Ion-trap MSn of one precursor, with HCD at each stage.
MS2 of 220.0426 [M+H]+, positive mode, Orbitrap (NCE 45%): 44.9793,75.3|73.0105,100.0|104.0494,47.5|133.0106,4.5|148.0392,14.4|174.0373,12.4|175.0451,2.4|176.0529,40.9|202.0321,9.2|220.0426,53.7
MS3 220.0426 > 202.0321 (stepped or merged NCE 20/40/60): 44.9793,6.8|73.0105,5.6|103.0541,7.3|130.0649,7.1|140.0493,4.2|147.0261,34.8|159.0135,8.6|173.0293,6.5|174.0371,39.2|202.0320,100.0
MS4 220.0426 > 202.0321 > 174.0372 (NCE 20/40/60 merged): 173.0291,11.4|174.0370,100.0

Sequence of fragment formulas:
C11H10NO2S+ -(H2O)-> C11H8NOS+ -(CO)-> C10H8NS+
Formula: C11H9NO2S
Smiles: Cc1csc(-c2ccc(C(=O)O)cc2)n1
